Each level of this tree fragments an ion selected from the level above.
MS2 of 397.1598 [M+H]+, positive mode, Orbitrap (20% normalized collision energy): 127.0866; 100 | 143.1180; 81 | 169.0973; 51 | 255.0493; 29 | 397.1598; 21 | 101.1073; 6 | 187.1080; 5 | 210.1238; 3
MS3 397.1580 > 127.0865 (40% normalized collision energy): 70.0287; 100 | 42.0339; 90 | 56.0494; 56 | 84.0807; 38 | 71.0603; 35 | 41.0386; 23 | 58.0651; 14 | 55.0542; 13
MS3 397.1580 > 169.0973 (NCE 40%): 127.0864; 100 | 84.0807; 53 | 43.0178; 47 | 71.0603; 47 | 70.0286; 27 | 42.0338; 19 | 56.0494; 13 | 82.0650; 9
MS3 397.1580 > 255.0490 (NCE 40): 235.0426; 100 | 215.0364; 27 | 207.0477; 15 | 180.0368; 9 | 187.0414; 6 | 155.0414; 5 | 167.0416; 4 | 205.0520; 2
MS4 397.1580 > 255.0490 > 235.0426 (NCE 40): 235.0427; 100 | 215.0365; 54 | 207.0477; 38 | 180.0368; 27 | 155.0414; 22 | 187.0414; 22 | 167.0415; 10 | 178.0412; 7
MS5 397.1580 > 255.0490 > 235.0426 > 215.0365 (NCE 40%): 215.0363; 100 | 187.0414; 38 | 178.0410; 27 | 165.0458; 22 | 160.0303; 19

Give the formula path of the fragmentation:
C17H20F3N6O2+ -(C11H9F3N4O)-> C6H11N2O+
C17H20F3N6O2+ -(C9H7F3N4)-> C8H13N2O2+
C17H20F3N6O2+ -(C7H14N2O)-> C10H6F3N4O+ -(FH)-> C10H5F2N4O+ -(FH)-> C10H4FN4O+
1. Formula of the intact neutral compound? C17H19F3N6O2
2. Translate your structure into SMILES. FC(F)(F)c1cccnc1-n1ccc(NC(=O)N2CCN(C(C)=O)CC2C)n1
